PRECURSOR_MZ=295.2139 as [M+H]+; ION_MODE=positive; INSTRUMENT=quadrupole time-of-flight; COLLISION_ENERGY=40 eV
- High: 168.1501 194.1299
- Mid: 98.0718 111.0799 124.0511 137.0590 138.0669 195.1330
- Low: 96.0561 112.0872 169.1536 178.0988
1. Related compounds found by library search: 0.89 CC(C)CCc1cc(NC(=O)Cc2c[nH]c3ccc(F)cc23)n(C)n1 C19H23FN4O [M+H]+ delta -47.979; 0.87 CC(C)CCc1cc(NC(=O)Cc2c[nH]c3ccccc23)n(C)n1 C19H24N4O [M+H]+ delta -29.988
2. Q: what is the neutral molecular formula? C15H26N4O2
3. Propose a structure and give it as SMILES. Cn1nc(CC(C)(C)C)cc1NC(=O)NCC1CCCO1
